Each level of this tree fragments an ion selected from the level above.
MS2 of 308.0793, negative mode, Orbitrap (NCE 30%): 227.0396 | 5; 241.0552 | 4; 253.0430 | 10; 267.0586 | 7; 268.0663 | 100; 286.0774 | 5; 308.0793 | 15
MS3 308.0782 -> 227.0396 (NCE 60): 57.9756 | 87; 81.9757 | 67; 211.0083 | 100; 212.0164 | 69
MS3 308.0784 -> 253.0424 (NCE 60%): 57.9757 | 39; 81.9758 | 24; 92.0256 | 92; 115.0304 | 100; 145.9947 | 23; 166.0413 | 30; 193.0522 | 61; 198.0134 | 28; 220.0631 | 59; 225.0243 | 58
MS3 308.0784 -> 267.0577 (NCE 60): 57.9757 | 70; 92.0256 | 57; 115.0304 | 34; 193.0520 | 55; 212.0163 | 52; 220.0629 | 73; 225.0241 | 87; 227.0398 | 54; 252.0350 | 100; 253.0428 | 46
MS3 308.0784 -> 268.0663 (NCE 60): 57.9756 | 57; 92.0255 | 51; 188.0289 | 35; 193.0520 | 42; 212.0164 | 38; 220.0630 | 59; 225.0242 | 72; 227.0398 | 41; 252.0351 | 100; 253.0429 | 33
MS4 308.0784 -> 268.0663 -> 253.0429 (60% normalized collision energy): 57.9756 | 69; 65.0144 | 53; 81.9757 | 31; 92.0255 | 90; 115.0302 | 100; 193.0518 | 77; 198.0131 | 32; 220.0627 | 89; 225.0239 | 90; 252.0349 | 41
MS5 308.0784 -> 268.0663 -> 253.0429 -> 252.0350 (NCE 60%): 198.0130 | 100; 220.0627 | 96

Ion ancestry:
C13H12F2N5S- -(C2H5F2N)-> C11H7N4S-
C13H12F2N5S- -(CH5F2)-> C12H7N5S-
C13H12F2N5S- -(F2H3)-> C13H9N5S-
C13H12F2N5S- -(F2H2)-> C13H10N5S- -(CH3)-> C12H7N5S- -(H)-> C12H6N5S-
ADDUCT	[M-H]-
FORMULA	C13H13F2N5S
SMILES	CCc1cc2c(Nc3cnn(C)c3C(F)F)ncnc2s1
